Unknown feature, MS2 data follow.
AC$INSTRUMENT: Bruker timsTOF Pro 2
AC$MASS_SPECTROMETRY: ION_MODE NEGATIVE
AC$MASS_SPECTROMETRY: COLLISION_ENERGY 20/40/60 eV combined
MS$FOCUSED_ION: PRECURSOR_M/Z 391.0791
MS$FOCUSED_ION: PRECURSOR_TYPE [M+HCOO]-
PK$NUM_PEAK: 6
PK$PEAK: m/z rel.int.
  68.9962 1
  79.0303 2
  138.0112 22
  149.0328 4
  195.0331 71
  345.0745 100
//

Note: [M+HCOO]- assumed; M = 391.0791 - 44.9982 = 346.0809 Da.
112 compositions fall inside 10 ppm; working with C14H14ClF3N4O (+0.2 ppm; RDBE 8).
With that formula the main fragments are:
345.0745 C14H13ClF3N4O-, loss of formic acid from the adduct (CH2O2)
195.0331 C9H8ClN2O-, loss of C6H7F3N2O2
149.0328 C5H4F3N2-, loss of C10H11ClN2O3
Parts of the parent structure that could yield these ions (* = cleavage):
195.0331 *CNc1cc(C(=O)NC)ccc1Cl
149.0328 *c1cc(C(F)(F)F)nn1C
Record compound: 4-chloro-N-methyl-3-({[1-methyl-3-(trifluoromethyl)-1H-pyrazol-5-yl]methyl}amino)benzamide [C14H14ClF3N4O] CNC(=O)c1ccc(Cl)c(NCc2cc(C(F)(F)F)nn2C)c1
